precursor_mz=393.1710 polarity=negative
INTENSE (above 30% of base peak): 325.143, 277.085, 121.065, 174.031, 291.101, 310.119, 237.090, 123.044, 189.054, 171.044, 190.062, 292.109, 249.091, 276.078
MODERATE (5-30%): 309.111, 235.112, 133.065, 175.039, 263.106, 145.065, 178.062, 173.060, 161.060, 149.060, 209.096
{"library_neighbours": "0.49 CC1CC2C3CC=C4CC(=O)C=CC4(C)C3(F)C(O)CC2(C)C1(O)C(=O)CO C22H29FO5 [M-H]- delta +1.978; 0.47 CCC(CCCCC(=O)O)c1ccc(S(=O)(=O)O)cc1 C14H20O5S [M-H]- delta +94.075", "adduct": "[M-H]-", "neutral_mass": "394.1792", "candidate_formulas": "C17H26N6O3S (-1.1 ppm), C17H32ClN2O4P (-1.4 ppm), C18H32Cl2N2O3 (-1.8 ppm), C21H27FO6 (-2.3 ppm); 50 CHNOPSFCl formulas within 5 ppm", "formula": "C21H27FO6", "class": "Hydroxysteroids", "groups": "ketone; alcohol; steroid-type tetracycle", "smiles": "CC12C=CC(=O)C=C1CCC1C3CC(O)C(O)(C(=O)CO)C3(C)CC(O)C12F", "name": "triamcinolone", "instrument": "Orbitrap ID-X", "collision_energy": "NCE 60"}
